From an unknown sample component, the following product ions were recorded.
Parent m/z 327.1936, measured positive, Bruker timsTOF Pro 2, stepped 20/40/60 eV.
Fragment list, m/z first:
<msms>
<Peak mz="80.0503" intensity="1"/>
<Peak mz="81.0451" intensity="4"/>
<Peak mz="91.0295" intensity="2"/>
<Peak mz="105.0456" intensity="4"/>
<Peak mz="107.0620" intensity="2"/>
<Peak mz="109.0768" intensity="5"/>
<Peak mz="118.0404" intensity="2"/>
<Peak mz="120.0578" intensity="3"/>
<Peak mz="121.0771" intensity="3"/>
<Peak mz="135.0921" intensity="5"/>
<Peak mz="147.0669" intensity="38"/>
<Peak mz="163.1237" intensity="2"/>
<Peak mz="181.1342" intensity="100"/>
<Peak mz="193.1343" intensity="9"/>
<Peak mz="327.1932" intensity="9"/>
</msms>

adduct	[M+H]+
formula	C17H22N6O
groups	aniline nitrogen; nitrile; pyrazole; pyrimidine
smiles	c1(C)cc(C#N)nc(NCC2CCCOC2c2ccnn2CC)n1
